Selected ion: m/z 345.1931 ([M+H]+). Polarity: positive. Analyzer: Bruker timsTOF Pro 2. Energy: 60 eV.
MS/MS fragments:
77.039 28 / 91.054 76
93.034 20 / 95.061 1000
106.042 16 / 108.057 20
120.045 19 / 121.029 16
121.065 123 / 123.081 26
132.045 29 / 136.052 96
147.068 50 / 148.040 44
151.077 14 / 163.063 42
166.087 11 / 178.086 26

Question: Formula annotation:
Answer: C18H24N4O3
Question: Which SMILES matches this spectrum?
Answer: c1nn(C)cc1CN(C)C1CCN(c2cc(OC)cc(OC)c2)C1=O
